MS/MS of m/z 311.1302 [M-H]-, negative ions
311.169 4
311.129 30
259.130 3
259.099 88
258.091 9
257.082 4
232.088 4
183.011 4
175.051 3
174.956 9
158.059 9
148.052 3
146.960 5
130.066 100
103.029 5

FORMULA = C17H17FN4O
FRAGMENTS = 257.082 C16H9N4-, 158.059 C8H6N4-, 130.066 C9H8N-
SMILES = COC(C)(CNc1ncnc2ncccc12)c1ccccc1F
INSTRUMENT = Orbitrap ID-X
COLLISION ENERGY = stepped or merged NCE 20/30/60
